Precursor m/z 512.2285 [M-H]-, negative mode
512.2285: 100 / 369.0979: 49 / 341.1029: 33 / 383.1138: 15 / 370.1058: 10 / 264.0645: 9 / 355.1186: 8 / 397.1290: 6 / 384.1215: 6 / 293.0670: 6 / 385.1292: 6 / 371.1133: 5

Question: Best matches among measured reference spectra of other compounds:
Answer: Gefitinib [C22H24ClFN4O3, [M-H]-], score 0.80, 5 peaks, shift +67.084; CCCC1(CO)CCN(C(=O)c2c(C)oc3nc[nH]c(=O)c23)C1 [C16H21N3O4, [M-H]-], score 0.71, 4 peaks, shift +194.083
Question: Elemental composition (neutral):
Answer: C29H31N5O4
Question: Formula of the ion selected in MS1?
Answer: C29H30N5O4-
Question: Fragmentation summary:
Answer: 397.1290 C23H17N4O3-; 385.1292 C22H17N4O3-; 383.1138 C22H15N4O3-; 371.1133 C21H15N4O3-; 369.0979 C21H13N4O3-; 355.1186 C21H15N4O2-; 341.1029 C20H13N4O2-
Question: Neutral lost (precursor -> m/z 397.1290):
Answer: C6H13NO
Question: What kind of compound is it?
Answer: Anilides
Question: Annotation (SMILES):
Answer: COc1cc2c(Nc3ccc(NC(=O)c4ccccc4)cc3)ncnc2cc1OCCCN1CCOCC1
Question: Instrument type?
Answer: Orbitrap ID-X, MSn scans merged into one pseudo-MS2
Question: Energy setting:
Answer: stepped or merged NCE 20/40/45/60
